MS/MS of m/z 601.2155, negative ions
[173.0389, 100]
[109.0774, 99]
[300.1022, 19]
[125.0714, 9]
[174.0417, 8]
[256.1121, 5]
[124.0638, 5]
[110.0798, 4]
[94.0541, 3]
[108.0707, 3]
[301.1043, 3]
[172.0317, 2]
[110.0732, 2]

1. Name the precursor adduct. [2M-H]-
2. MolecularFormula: C12H19N3O4S
3. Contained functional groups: carboxylic acid; sulfonamide; pyrrolidine; imidazole
4. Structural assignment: CC(C)c1nc(S(=O)(=O)N2C(C)CCC2C(=O)O)c[nH]1
5. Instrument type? Bruker timsTOF Pro 2
6. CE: 60 eV
7. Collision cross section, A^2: 237.8
